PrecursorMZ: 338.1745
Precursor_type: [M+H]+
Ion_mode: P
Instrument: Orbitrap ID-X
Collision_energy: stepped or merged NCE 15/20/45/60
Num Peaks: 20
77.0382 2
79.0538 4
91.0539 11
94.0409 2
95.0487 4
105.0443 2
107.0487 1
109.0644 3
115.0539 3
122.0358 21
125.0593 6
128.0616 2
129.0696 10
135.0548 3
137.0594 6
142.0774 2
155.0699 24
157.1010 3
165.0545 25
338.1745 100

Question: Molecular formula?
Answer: C21H23NO3
Question: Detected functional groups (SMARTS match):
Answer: amide, methoxy, benzene ring
Question: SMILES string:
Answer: COc1cc(OC)cc(C(=O)N2CC3(CC(c4ccccc4)C3)C2)c1
